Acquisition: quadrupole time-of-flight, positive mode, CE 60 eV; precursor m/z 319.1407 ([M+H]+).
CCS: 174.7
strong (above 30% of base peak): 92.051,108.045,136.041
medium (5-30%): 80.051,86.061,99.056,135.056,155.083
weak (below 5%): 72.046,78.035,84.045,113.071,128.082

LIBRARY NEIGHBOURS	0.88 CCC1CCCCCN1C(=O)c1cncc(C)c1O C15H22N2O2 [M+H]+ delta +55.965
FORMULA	C15H18N4O4
PRECURSOR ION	C15H19N4O4+
GROUPS	amide; pyridine; morpholine
SMILES	CCc1nnc(C2CN(C(=O)c3cncc(C)c3O)CCO2)o1
NAME	3-[2-(5-ethyl-1,3,4-oxadiazol-2-yl)morpholine-4-carbonyl]-5-methylpyridin-4-ol
